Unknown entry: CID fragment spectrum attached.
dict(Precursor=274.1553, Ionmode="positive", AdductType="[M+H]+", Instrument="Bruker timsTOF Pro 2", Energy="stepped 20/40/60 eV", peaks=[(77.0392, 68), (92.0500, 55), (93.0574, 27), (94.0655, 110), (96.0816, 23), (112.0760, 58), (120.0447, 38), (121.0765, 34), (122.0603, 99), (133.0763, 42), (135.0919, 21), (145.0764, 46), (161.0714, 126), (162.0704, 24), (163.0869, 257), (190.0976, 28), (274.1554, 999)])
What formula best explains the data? C15H19N3O2
Substructures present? amide, alcohol, pyrrolidine, pyrimidine
Proposed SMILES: Cc1ncc(C(=O)N2CC(O)C3(CC3)C2)c(C2CC2)n1
So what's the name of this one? 5-(4-cyclopropyl-2-methylpyrimidine-5-carbonyl)-5-azaspiro[2.4]heptan-7-ol
